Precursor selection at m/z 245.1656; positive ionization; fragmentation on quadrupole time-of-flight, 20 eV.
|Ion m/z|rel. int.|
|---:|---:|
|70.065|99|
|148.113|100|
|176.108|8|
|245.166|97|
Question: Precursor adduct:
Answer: [M+H]+
Question: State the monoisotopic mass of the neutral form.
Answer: 244.1576
Question: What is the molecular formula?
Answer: C15H20N2O
Question: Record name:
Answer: 3-phenyl-1-[(2S)-pyrrolidine-2-carbonyl]pyrrolidine
Question: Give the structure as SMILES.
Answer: C1C(c2ccccc2)CCN1C(=O)C1CCCN1
